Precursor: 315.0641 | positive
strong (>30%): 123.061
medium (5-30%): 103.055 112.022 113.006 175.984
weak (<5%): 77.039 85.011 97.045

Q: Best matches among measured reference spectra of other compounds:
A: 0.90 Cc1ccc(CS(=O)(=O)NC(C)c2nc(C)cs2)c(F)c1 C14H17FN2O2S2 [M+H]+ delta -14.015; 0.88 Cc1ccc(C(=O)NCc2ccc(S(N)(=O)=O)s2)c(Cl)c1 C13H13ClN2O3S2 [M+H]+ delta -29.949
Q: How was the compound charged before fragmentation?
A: [M+H]+
Q: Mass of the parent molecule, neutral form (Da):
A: 314.0559
Q: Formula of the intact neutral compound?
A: C13H15FN2O2S2
Q: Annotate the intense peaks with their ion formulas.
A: 175.984 C5H6NO2S2+; 123.061 C8H8F+; 112.022 C5H6NS+; 103.055 C8H7+
Q: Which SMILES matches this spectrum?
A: Cc1cc(CNCc2ccc(S(N)(=O)=O)s2)ccc1F
Q: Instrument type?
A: Bruker timsTOF Pro 2
Q: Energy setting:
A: 40 eV
Q: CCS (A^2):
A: 176.8
